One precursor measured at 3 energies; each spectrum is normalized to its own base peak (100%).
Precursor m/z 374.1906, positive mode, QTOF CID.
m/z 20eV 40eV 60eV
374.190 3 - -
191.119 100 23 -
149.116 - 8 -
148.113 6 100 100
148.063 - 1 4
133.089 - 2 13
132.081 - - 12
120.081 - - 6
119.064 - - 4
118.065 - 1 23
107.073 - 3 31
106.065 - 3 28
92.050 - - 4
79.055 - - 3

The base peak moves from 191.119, C11H15N2O+, at the lowest energy to 148.113, C10H14N+, at the highest.
Adduct: [M+H]+
Fragments: 191.119 C11H15N2O+; 148.113 C10H14N+; 133.089 C9H11N+; 132.081 C9H10N+; 107.073 C7H9N+; 106.065 C7H8N+
Formula: C20H27N3O2S
Smiles: Cc1cccnc1C(NC(=O)N1CC(C)OC(c2ccsc2)C1)C(C)C
